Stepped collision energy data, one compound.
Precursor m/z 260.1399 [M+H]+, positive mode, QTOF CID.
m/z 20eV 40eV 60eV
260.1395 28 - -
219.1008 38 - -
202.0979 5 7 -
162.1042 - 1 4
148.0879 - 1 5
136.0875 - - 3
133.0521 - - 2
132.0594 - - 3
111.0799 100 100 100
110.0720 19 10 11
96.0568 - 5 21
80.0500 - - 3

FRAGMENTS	219.1008 C11H13N3O2+; 111.0799 C7H11O+; 110.0720 C5H8N3+; 96.0568 C4H6N3+
FORMULA	C14H17N3O2
SMILES	C=CCOc1ccc(OCc2nnc(C)n2C)cc1
